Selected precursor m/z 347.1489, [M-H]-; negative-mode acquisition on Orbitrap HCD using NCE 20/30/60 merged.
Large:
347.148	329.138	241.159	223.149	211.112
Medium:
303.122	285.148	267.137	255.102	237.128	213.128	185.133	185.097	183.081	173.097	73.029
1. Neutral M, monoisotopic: 348.1573
2. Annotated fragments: 329.138 C19H21O5-, 241.159 C17H21O-, 223.149 C17H19-
3. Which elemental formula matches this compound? C19H24O6
4. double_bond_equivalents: 8
5. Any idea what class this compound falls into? Lipids and lipid-like molecules > Prenol lipids > Diterpenoids
6. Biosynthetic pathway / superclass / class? Terpenoids > Diterpenoids
7. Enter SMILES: C123CC(=C)C(CCC1C14OC(=O)C(C)(C(O)CC1O)C4C2C(=O)O)C3
8. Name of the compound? Gibberellin A54
9. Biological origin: Gibberella fujikuroi, Fusarium fujikuroi
